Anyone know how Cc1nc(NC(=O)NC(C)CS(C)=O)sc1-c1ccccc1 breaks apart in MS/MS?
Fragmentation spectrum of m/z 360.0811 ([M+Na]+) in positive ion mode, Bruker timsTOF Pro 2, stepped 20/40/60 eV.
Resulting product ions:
**MAJOR** 170.0254 [C5H9NNaO2S+]
**MODERATE** 144.0461 [C4H11NNaOS+], 172.0212 [C10H6NS+], 213.0413, 213.0477, 360.0833 [C15H19N3NaO2S2+]
